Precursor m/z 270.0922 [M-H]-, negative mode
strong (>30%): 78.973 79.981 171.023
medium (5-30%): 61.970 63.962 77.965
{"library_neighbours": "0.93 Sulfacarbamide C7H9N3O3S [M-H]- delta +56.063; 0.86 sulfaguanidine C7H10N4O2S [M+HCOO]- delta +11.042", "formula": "C11H17N3O3S", "class": "Benzenesulfonamides", "name": "Carbutamide", "smiles": "CCCCNC(=O)NS(=O)(=O)c1ccc(N)cc1", "instrument": "Orbitrap ID-X", "collision_energy": "NCE 60"}
